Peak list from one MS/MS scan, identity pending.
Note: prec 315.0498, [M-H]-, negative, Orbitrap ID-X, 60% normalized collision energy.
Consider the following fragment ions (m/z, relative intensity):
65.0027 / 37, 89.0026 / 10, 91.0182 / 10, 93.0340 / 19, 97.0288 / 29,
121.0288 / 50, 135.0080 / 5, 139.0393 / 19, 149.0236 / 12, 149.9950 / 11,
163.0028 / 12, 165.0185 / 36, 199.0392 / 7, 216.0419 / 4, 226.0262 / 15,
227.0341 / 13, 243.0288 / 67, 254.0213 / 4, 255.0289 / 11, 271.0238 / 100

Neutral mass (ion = [M-H]-): 315.0498 + 1.0073 = 316.0571 Da.
Of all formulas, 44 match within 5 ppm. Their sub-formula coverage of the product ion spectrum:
C8H15F2N4O3PS +0.1 ppm, 100%
C10H13N4O6P -0.6 ppm, 100%
C11H13ClN4O5 -1.2 ppm, 100%
C16H12O7 -3.9 ppm, 100%
Tied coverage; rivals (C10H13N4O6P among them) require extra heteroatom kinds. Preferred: C16H12O7, -3.9 ppm, RDBE 11.
Key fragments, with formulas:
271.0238 C14H7O6-, loss of C2H4O
255.0289 C14H7O5-, loss of C2H4O2
254.0213 C14H6O5-, loss of C2H5O2
165.0185 C8H5O4-, loss of C8H6O3
163.0028 C8H3O4-, loss of C8H8O3
149.0236 C8H5O3-, loss of C8H6O4
93.0340 C6H5O-, loss of C10H6O6
91.0182 C6H3O-, loss of C10H8O6
89.0026 C6HO-, loss of C10H10O6
Verdict: Azaleatin, formula C16H12O7, SMILES COc1cc(O)cc2oc(-c3ccc(O)c(O)c3)c(O)c(=O)c12.
Predicted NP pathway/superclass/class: Shikimates and Phenylpropanoids; Flavonoids; Flavonols
